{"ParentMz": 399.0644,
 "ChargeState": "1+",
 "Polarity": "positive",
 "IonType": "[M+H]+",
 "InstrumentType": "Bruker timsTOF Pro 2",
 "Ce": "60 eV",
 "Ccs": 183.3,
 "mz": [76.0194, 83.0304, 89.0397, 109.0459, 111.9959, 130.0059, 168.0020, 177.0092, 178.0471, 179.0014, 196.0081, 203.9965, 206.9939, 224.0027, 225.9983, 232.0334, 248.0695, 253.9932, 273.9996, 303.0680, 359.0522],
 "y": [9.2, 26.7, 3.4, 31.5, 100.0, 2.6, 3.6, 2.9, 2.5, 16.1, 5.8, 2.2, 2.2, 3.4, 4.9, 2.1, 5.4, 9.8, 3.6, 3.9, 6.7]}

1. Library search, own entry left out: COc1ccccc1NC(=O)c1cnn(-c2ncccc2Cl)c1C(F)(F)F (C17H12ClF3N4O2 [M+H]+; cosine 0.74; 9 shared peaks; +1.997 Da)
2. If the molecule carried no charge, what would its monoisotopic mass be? 398.0558
3. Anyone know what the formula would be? C17H11ClF4N4O
4. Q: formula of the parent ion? C17H12ClF4N4O+
5. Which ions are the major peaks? 359.0522 C17H10ClF2N4O+, 273.9996 C10H4ClF3N3O+, 253.9932 C10H3ClF2N3O+, 225.9983 C9H3ClF2N3+
6. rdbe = 12
7. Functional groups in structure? amide, benzene ring, pyridine, pyrazole, trifluoromethyl, aryl fluoride, aryl chloride
8. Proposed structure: Cc1ccc(F)c(NC(=O)c2cnn(-c3ncccc3Cl)c2C(F)(F)F)c1
9. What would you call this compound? 1-(3-chloropyridin-2-yl)-N-(2-fluoro-5-methylphenyl)-5-(trifluoromethyl)-1H-pyrazole-4-carboxamide
